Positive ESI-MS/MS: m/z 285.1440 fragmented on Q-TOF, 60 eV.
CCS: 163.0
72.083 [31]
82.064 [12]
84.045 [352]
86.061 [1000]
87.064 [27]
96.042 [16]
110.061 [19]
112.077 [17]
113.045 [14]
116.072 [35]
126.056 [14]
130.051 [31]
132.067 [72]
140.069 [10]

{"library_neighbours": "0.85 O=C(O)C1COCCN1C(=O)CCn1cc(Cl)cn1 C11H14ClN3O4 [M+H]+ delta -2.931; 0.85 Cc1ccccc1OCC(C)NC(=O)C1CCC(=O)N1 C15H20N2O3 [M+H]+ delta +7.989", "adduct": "[M+H]+", "candidate_formulas": "C13H20N2O5 (-1.8 ppm), C10H21FN2O6 (-5.8 ppm), C14H16N6O (-6.5 ppm), C16H19F3O (-7.3 ppm), C12H25ClO5 (-8.2 ppm); 25 CHNOPSFCl formulas within 10 ppm", "formula": "C13H20N2O5", "fragments": "132.067 C5H10NO3+, 130.051 C5H8NO3+, 116.072 C5H10NO2+, 86.061 C4H8NO+, 84.045 C4H6NO+, 72.083 C4H10N+", "smiles": "CC(C)N1CC(C(=O)N2CCOCC2C(=O)O)CC1=O"}
